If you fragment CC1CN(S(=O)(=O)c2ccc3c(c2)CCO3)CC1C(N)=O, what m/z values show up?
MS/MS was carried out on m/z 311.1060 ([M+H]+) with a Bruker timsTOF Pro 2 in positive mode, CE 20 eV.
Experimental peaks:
111.0914 119 "C6H11N2+"
183.0117 795 "C8H7O3S+"
214.1235 600
266.0847 322 "C13H16NO3S+"
294.0796 1000 "C14H16NO4S+"
311.1057 188 "C14H19N2O4S+"
Ion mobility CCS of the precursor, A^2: 167.4
